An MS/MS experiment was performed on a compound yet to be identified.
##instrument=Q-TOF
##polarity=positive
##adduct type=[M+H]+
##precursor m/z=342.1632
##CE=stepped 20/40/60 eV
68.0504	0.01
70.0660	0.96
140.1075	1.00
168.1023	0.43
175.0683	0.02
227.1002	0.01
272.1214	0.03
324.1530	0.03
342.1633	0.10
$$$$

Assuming [M+H]+, subtracting the adduct gives 342.1632 - 1.0073 = 341.1559 Da for the neutral.
Formula: C16H21F2N3O3, +2.4 ppm, RDBE 7 (one of 43 candidates at 10 ppm).
Interpreting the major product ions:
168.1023 C9H14NO2+, loss of C7H8F2N2O
140.1075 C8H14NO+, loss of C8H8F2N2O2
70.0660 C4H8N+, loss of C12H14F2N2O3; pyrrolinium (proline/pyrrolidine immonium)
Here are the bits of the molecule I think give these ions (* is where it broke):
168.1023 *C(=O)C1CCCN1C(=O)CCC
140.1075 *C1CCCN1C(=O)CCC
70.0660 *C1CCCN1*
The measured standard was 1-butanoyl-N-[6-(2,2-difluoroethoxy)pyridin-2-yl]pyrrolidine-2-carboxamide (C16H21F2N3O3), SMILES CCCC(=O)N1CCCC1C(=O)Nc1cccc(OCC(F)F)n1.
